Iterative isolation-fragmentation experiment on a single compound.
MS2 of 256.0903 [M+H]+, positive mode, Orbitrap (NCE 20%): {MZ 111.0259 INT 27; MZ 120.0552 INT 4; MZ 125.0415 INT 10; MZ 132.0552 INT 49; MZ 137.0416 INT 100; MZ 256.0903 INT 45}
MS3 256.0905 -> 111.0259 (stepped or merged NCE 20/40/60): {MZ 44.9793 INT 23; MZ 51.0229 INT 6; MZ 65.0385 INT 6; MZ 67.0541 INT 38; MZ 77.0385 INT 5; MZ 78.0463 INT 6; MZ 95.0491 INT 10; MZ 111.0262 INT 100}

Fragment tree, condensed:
C14H14N3S+ -(C8H7N3)-> C6H7S+
Molecular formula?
C14H13N3S
Suggested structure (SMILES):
CC1c2ccsc2CCN1c1ccc(C#N)cn1
Identity:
6-{4-methyl-4H,5H,6H,7H-thieno[3,2-c]pyridin-5-yl}pyridine-3-carbonitrile
